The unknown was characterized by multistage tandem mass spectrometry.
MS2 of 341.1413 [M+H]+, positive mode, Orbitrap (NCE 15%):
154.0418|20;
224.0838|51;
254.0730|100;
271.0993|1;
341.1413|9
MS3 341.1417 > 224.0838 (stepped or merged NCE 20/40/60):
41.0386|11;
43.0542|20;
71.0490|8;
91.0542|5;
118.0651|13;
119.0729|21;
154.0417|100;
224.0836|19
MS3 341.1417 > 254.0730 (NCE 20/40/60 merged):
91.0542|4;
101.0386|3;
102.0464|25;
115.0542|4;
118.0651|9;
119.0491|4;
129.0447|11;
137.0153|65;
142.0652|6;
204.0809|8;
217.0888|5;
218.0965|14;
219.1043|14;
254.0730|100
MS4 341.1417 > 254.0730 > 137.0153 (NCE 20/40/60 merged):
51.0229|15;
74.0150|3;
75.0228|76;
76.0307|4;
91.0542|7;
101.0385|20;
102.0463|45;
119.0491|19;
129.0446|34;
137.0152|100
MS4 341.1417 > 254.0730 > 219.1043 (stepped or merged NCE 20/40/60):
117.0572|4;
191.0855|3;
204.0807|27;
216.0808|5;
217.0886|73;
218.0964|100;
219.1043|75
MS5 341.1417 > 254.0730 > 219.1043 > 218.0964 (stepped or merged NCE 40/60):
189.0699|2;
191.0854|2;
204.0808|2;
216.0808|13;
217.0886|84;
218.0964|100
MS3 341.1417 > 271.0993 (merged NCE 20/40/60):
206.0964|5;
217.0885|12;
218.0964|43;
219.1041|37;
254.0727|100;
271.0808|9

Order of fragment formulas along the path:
C20H22ClN2O+ -(C8H7N)-> C12H15ClNO+
C20H22ClN2O+ -(C4H9NO)-> C16H13ClN+ -(C8H7N)-> C8H6Cl+
C20H22ClN2O+ -(C4H9NO)-> C16H13ClN+ -(Cl)-> C16H13N+ -(H)-> C16H12N+
C20H22ClN2O+ -(C4H6O)-> C16H16ClN2+
Question: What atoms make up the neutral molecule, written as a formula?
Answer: C20H21ClN2O
Question: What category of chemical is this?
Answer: Organoheterocyclic compounds > Indoles and derivatives > Indoles
Question: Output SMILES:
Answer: c1[nH]c2ccccc2c1C(CNC(=O)C(C)C)c1ccccc1Cl
